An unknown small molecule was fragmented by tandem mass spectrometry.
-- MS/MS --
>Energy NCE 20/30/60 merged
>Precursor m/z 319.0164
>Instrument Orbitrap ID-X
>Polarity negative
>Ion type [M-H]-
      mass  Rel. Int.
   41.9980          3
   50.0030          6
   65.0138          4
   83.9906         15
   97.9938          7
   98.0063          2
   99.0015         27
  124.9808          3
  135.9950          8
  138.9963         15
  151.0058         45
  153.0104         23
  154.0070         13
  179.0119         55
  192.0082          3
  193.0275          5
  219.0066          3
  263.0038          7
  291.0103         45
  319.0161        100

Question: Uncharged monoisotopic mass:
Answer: 320.0247
Question: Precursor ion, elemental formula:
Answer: C12H8ClN6OS-
Question: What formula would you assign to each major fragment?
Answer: 179.0119 C7H4ClN4-; 99.0015 C3H3N2S-; 97.9938 C3H2N2S-; 83.9906 C3H2NS-; 41.9980 CNO-
Question: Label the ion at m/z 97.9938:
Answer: C3H2N2S-
Question: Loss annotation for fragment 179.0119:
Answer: C5H4N2OS
Question: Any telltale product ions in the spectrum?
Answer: 41.9980 = cyanate
Question: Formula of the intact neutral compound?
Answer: C12H9ClN6OS
Question: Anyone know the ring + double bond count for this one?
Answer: 11
Question: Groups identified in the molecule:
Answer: amide; benzene ring; thiazole; aryl chloride
Question: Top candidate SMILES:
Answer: O=C(Cn1nnnc1-c1ccc(Cl)cc1)Nc1nccs1
Question: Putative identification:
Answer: 2-[5-(4-chlorophenyl)-1H-tetraazol-1-yl]-N-(1,3-thiazol-2-yl)acetamide
